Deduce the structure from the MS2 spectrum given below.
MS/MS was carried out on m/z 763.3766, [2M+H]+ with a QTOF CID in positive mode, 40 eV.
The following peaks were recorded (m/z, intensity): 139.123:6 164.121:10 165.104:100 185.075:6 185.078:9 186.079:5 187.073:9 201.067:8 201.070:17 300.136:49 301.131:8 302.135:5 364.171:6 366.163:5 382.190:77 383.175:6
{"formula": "C17H27N5O3S", "groups": "sulfonamide, pyrazole", "smiles": "C1COC(c2cnn(C)c2)C(NS(=O)(=O)c2c(CC)nn(C)c2CC)C1"}
